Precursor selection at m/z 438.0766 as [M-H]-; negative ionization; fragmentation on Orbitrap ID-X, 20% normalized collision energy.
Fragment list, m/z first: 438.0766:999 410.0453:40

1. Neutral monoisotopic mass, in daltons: 439.0838
2. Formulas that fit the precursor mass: C12H19FN7O6PS (-0.1 ppm), C21H17N3O6S (+0.2 ppm), C19H17ClF3N5S (-1.5 ppm); 136 CHNOPSFCl formulas within 5 ppm
3. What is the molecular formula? C21H17N3O6S
4. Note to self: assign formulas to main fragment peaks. 410.0453 C19H12N3O6S-
5. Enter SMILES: O=C1c2cc(S(=O)(=O)Nc3ccc4c(c3)OCCO4)ccc2Oc2cccnc2N1C
